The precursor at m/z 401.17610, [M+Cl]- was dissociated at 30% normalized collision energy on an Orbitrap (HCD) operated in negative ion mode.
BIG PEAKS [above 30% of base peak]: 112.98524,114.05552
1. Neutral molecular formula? C18H27FN4O3
2. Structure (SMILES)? CC(=O)N1CCCN(c2ccc(F)cc2NC(=O)NC(C)(C)CO)CC1
